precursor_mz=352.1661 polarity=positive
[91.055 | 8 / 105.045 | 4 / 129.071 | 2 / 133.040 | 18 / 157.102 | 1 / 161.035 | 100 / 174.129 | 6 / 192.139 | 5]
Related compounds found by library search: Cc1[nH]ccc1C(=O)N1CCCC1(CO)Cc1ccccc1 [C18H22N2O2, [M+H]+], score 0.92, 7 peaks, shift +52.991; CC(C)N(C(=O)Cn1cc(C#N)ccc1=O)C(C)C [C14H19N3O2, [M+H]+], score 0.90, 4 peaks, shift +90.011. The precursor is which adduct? [M+H]+. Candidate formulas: C20H21N3O3 (+1.5 ppm), C9H24ClF2N7O3 (-2.6 ppm), C9H23F2N5O7 (+6.5 ppm), C13H26N3O6P (+8.3 ppm); 53 CHNOPSFCl formulas within 10 ppm. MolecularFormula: C20H21N3O3. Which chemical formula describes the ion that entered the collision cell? C20H22N3O3+. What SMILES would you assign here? O=C(c1ccc2[nH]c(=O)[nH]c2c1)N1CCCC1(CO)Cc1ccccc1. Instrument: Bruker timsTOF Pro 2. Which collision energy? 40 eV. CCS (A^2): 185.1.
